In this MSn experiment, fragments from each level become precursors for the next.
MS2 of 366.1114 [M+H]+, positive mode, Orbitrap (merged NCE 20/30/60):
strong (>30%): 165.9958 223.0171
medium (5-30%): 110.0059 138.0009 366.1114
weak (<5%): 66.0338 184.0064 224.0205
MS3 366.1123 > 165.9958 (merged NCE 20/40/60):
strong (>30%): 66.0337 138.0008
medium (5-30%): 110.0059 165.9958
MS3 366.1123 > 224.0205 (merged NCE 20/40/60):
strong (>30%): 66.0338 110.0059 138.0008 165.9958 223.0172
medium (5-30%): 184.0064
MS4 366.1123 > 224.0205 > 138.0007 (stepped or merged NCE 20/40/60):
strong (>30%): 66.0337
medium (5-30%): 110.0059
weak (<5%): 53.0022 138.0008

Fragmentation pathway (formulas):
C16H20N3O5S+ -(C9H16N2O3)-> C7H4NO2S+
1. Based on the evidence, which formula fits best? C16H19N3O5S
2. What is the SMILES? C1CN(C(=O)c2cc3c(=O)n(C)c(=O)n(C)c3s2)CCC1C(=O)OC
3. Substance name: methyl 1-(1,3-dimethyl-2,4-dioxo-1,2,3,4-tetrahydrothieno[2,3-d]pyrimidine-6-carbonyl)piperidine-4-carboxylate
